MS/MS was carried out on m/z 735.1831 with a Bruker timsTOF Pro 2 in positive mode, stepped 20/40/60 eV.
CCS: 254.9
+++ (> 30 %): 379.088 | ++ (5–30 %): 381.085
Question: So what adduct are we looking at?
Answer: [2M+Na]+
Question: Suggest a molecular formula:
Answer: C14H20N4O3S2
